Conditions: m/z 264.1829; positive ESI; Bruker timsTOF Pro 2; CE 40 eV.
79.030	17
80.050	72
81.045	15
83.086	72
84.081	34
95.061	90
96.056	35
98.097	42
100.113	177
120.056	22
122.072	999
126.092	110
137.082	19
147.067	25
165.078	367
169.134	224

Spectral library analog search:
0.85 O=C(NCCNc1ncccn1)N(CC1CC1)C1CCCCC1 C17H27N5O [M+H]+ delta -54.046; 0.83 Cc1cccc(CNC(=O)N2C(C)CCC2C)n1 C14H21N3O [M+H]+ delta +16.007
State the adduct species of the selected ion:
[M+H]+
Formulas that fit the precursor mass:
C11H26N3O2P (-2.4 ppm), C12H26ClN3O (-3.1 ppm), C13H21N5O (+3.9 ppm), C12H25NO5 (+8.9 ppm), C10H25N5OS (-9.0 ppm); 7 CHNOPSFCl formulas within 10 ppm
What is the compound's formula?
C13H21N5O
Which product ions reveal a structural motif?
84.081 = tetrahydropyridinium (piperidine type)
Q: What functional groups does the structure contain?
urea, piperidine, pyrimidine
Proper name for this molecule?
3-methyl-N-{2-[(pyrimidin-2-yl)amino]ethyl}piperidine-1-carboxamide
Suggested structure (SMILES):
CC1CCCN(C(=O)NCCNc2ncccn2)C1
